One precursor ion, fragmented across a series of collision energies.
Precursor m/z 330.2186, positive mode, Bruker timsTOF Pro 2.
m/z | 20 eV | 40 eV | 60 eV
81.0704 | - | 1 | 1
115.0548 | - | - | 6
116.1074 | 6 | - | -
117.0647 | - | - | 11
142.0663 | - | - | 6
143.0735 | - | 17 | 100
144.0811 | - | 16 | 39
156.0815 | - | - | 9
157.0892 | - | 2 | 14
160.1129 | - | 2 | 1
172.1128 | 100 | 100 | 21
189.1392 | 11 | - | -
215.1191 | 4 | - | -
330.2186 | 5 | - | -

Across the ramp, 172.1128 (C12H14N+) is the base peak at the low end and 143.0735 (C10H9N+) at the high end.
Ion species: [M+H]+
Fragmentation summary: 189.1392 C12H17N2+; 172.1128 C12H14N+; 157.0892 C11H11N+; 144.0811 C10H10N+; 143.0735 C10H9N+
Assigned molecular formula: C19H27N3O2
Connectivity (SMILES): CCc1cccc2c(CCNC(=O)NC3CCC(O)CC3)c[nH]c12
What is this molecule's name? 3-[2-(7-ethyl-1H-indol-3-yl)ethyl]-1-(4-hydroxycyclohexyl)urea
